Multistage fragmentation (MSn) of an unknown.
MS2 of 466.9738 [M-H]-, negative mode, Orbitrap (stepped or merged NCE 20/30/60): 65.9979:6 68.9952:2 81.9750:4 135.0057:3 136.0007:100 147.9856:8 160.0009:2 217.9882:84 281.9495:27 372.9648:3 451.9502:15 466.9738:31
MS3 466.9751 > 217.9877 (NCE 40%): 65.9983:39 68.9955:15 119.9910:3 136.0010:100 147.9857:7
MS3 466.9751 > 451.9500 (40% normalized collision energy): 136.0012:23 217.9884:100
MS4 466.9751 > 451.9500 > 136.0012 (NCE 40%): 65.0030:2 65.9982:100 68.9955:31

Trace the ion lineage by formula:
C16H11ClF3N2O5S2- -(CH3)-> C15H8ClF3N2O5S2- -(C11H7ClNO4S2)-> C4HF3NO-
1. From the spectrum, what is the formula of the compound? C16H12ClF3N2O5S2
2. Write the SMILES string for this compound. COc1cc(Cl)c(NS(=O)(=O)c2cc(-c3cc(C(F)(F)F)on3)cs2)c(OC)c1
